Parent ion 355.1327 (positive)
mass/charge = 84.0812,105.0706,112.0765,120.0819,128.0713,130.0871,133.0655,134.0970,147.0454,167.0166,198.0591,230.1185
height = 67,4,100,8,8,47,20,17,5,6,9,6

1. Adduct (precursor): [M+H]+
2. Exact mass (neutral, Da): 354.1249
3. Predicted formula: C16H22N2O5S
4. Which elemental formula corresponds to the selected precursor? C16H23N2O5S+
5. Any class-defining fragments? 84.0812 = tetrahydropyridinium (piperidine type)
6. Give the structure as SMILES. CNS(=O)(=O)c1ccc(CCC(=O)N2CCCC(C(=O)O)C2)cc1
7. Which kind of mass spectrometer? Bruker timsTOF Pro 2
8. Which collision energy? 40 eV
9. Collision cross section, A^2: 170.4
